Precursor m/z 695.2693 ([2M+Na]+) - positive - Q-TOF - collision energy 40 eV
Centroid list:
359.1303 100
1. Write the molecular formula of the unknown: C16H18F2N4O2
